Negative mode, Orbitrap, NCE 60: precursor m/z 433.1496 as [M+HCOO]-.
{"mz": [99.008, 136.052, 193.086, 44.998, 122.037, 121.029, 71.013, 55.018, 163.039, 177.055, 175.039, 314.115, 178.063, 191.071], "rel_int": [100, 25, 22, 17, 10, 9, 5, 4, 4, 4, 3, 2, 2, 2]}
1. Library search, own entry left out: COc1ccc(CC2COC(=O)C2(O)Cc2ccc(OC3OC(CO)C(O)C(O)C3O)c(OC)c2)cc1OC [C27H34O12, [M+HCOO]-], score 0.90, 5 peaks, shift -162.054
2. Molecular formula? C21H24O7
3. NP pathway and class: Shikimates and Phenylpropanoids; Lignans; Dibenzylbutyrolactone lignans
4. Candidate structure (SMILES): COc1cc(CC2(O)C(=O)OCC2Cc2ccc(OC)c(OC)c2)ccc1O
5. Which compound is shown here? Trachelogenin
